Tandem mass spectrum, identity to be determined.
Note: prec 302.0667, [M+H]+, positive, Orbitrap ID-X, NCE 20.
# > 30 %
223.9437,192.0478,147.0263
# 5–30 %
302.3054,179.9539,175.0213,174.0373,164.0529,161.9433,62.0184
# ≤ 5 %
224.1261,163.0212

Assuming [M+H]+, what neutral mass results? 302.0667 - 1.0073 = 301.0594 Da.
Candidates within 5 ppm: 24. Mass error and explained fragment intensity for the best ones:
C16H15NOS2 -0.3 ppm, 78%
C8H17ClFN5S2 -1.2 ppm, 78%
C7H12F5NO6 +3.1 ppm, 68%
C13H13F2NO3S +3.3 ppm, 78%
C13H16FNO2S2 -4.1 ppm, 78%
Rather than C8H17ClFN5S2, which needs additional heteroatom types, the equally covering C16H15NOS2 is selected (-0.3 ppm, RDBE 10).
Formulas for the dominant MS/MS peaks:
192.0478 C10H10NOS+, loss of C6H6S
175.0213 C10H7OS+, loss of C6H9NS
174.0373 C10H8NS+, loss of C6H8OS
164.0529 C9H10NS+, loss of C7H6OS
163.0212 C9H7OS+, loss of C7H9NS
147.0263 C9H7S+, loss of C7H9NOS
Match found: C16H15NOS2 / c1cccc(SC2(Sc3ccccc3)CCNC2=O)c1
